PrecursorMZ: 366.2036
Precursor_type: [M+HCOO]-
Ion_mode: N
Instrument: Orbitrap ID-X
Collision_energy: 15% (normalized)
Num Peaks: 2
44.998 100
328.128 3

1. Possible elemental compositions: C17H27N3O3 (+0.5 ppm), C15H29F2N3S (+1.2 ppm), C10H27N9OS (-1.7 ppm), C14H28FN3O4 (-3.1 ppm), C15H32NO4P (-4.7 ppm); 7 CHNOPSFCl formulas within 5 ppm
2. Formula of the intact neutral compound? C17H27N3O3
3. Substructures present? tertiary amine, urea, morpholine, furan
4. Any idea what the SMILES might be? o1cccc1C(CNC(=O)NC1CCCCC1)N1CCOCC1
